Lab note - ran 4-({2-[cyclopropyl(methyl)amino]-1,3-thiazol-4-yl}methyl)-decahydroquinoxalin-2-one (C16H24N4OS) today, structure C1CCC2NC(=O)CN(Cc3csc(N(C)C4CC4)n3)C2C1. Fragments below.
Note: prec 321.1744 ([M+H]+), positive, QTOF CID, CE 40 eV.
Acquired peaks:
68.0498	26	C4H6N+
70.0654	16	C4H8N+
70.9955	9
73.0108	7
85.0113	9
93.0584	7	C6H7N+
94.0659	8	C6H8N+
95.0611	12	C5H7N2+
100.0225	26	C4H6NS+
107.0737	9	C7H9N+
112.0224	24	C5H6NS+
126.0381	50
133.0771	38	C8H9N2+
134.0846	47	C8H10N2+
136.0219	26	C7H6NS+
138.0380	32	C7H8NS+
140.0534	8
151.0332	11	C7H7N2S+
152.0410	23	C7H8N2S+
167.0648	100	C8H11N2S+
Ion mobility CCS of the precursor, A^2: 176.3
